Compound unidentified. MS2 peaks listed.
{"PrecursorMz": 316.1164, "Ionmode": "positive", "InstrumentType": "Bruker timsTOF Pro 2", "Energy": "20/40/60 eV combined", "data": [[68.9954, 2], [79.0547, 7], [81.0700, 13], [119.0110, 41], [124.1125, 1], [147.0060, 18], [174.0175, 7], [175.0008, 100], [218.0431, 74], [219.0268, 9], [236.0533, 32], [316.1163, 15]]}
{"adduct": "[M+H]+", "formula": "C15H16F3NO3", "smiles": "O=C(c1cc(F)c(F)c(O)c1F)N1CCOCC12CCCC2"}
